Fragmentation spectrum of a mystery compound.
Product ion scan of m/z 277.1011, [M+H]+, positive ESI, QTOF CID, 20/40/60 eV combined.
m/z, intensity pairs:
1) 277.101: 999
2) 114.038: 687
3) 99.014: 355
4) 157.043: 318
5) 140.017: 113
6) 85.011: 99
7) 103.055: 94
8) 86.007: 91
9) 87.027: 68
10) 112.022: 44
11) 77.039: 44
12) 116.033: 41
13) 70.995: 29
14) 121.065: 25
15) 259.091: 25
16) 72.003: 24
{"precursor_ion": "C14H17N2O2S+", "formula": "C14H16N2O2S", "smiles": "c1(CC)ncsc1C(=O)NC(CO)c1ccccc1"}
